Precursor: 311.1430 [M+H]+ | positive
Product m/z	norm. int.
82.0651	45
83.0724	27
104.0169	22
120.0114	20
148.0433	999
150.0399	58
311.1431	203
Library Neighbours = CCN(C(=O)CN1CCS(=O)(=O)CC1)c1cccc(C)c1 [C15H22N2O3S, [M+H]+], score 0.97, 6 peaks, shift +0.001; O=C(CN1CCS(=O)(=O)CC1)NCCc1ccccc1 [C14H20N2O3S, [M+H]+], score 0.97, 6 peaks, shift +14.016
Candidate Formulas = C15H22N2O3S (+2.0 ppm), C11H21F2N4O2P (-4.2 ppm), C11H22N2O8 (-6.1 ppm); 37 CHNOPSFCl formulas within 10 ppm
Formula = C15H22N2O3S
Precursor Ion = C15H23N2O3S+
Fragments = 148.0433 C5H10NO2S+; 82.0651 C5H8N+
Smiles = C1CN(CC(=O)NCCc2cccc(C)c2)CCS1(=O)=O
Instrument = Bruker timsTOF Pro 2
Collision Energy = 20/40/60 eV combined
Ccs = 174.1
